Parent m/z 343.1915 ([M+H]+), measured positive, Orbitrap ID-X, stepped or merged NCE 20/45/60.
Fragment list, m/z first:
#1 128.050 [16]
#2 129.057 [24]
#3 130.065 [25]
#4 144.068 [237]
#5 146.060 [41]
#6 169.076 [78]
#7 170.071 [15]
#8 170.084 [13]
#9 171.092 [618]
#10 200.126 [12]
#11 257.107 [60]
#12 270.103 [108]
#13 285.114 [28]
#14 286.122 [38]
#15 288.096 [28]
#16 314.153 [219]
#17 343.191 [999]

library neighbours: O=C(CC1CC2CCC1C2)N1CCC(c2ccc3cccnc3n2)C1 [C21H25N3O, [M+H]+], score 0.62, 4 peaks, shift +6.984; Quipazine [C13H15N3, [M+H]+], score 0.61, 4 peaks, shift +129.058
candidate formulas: C22H22N4 (-0.7 ppm), C12H28FN4O4P (+2.9 ppm), C21H26O4 (+3.3 ppm), C12H31N4O3PS (-3.6 ppm); 22 CHNOPSFCl formulas within 5 ppm
formula: C22H22N4
smiles: CCn1c(=NN=c2ccc3ccccc3n2CC)ccc2ccccc21
